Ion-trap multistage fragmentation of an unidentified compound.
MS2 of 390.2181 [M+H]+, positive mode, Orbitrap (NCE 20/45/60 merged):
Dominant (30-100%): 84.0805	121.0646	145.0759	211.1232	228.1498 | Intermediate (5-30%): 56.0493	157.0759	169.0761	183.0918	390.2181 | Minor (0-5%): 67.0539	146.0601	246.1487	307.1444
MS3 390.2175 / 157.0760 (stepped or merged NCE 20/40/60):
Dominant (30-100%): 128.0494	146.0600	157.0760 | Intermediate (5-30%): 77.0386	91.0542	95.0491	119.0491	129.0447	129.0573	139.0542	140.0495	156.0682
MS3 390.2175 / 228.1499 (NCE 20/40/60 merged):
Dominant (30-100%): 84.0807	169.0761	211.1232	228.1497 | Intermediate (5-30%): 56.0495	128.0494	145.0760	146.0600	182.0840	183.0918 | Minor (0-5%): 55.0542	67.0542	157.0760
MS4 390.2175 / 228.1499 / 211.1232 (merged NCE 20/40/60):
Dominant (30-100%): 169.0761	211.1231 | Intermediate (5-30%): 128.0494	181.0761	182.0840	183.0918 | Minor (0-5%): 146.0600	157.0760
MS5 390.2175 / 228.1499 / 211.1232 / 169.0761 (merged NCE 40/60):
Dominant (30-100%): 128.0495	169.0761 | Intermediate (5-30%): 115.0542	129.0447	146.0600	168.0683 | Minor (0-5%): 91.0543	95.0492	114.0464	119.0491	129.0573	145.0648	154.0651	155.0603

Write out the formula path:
C24H28N3O2+, minus C14H19NO2 gives C10H9N2+
C24H28N3O2+, minus C10H10O2 gives C14H18N3+, minus H3N gives C14H15N2+, minus C3H6 gives C11H9N2+
FORMULA: C24H27N3O2
SMILES: COc1ccc(CCC(=O)N(c2nccc3ccccc23)C2CCCNC2)cc1
NAME: R-IMPP
